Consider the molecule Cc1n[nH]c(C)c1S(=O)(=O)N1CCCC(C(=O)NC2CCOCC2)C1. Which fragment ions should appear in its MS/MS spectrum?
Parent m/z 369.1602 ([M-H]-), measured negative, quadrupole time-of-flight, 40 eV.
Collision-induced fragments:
major (above 30% of base peak) | 158.016, 159.024, 369.161
moderate (5-30%) | 94.054, 95.062, 110.049, 186.035, 211.146, 242.097
minor (below 5%) | 174.035, 182.119, 200.051
Ion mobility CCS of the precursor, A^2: 182.8
